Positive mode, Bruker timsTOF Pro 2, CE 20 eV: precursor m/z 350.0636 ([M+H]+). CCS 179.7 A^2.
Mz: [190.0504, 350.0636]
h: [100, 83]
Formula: C15H15N3O3S2
Fragments: 190.0504 C10H8NO3+
Smiles: CSc1sc(NC(=O)c2cccc3c2OC(C)C(=O)N3)nc1C
